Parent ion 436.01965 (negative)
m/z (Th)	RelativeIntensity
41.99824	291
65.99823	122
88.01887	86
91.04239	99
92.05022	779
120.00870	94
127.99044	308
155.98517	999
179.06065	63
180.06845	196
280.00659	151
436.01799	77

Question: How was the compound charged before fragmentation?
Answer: [M-H]-
Question: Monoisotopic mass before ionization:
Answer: 437.0271
Question: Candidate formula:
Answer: C18H16ClN3O4S2
Question: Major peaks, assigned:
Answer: 92.05022 C6H6N-, 91.04239 C6H5N-, 88.01887 C6H2N-
Question: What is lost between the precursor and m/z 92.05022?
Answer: C12H9ClN2O4S2
Question: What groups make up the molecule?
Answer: aniline nitrogen; sulfonamide; benzene ring; aryl chloride
Question: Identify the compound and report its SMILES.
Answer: N(c1ccccc1)S(=O)(=O)c1cc(S(=O)(=O)Nc2ccccc2)c(Cl)cc1N
Question: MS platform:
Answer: Orbitrap ID-X, MSn scans merged into one pseudo-MS2
Question: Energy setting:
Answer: NCE 20/40/45/60 merged
